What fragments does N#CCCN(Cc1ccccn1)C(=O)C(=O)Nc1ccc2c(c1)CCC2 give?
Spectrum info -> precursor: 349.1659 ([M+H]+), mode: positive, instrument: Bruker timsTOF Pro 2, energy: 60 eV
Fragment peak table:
91.0552:7 92.0505:100 105.0708:20 115.0552:19 117.0580:10 117.0707:9 121.0769:20 132.0816:44
CCS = 189.1
